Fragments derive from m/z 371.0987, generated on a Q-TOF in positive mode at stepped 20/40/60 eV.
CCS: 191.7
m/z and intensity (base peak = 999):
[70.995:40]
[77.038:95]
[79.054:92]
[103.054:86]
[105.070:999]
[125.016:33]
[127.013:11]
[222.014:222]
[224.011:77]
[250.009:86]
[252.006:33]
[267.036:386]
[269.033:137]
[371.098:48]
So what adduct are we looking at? [M+H]+
Theoretical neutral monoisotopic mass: 370.0907
Any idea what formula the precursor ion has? C20H20ClN2OS+
Exercise: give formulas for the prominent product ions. 267.036 C12H12ClN2OS+; 250.009 C12H9ClNOS+; 222.014 C11H9ClNS+; 125.016 C7H6Cl+; 105.070 C8H9+; 103.054 C8H7+; 79.054 C6H7+; 77.038 C6H5+
Suggest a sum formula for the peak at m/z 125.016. C7H6Cl+
Name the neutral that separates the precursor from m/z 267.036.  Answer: C8H8
Informative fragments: 125.016 = chlorobenzyl; 77.038 = phenyl
Empirical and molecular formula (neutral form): C20H19ClN2OS
Compute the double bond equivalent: 12
Functional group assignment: amide, benzene ring, thiazole, aryl chloride
Structural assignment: CC(NC(=O)Cc1csc(Cc2cccc(Cl)c2)n1)c1ccccc1
